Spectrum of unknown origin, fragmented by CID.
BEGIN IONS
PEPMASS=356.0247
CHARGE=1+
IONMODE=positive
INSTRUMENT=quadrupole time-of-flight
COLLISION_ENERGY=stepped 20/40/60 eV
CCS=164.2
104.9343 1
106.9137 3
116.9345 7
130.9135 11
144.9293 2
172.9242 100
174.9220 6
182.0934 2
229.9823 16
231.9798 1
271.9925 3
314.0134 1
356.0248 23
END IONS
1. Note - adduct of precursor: [M+H]+
2. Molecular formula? C13H14BrN3O4
3. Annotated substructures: amide; morpholine; furan; aryl bromide
4. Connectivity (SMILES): C1C(c2nnc(C)o2)OC(C)CN1C(=O)c1ccoc1Br
